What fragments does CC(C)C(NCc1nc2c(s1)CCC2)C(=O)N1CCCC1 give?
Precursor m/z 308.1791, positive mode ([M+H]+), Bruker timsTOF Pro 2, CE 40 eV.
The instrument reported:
- +++ > 30 %: 138.038
- ++ 5–30 %: 97.011
